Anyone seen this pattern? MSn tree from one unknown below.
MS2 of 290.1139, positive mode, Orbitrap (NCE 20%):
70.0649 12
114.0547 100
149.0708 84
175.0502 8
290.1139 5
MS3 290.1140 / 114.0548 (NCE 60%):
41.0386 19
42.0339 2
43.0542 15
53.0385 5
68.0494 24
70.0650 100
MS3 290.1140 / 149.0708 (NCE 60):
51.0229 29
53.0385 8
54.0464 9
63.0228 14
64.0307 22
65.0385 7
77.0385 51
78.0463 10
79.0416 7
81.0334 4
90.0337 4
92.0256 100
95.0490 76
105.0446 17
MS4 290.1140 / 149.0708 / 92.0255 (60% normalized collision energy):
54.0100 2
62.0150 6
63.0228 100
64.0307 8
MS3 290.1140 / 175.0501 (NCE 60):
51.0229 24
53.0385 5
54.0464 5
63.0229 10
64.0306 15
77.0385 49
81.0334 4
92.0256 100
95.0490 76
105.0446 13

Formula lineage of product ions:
C14H16N3O4+, minus C9H8N2O2 gives C5H8NO2+
C14H16N3O4+, minus C6H7NO3 gives C8H9N2O+, minus C2H5N2 gives C6H4O+
C14H16N3O4+, minus C5H9NO2 gives C9H7N2O2+
ADDUCT	[M+H]+
FORMULA	C14H15N3O4
SMILES	COc1cccc(-c2noc(N3CCCC3C(=O)O)n2)c1
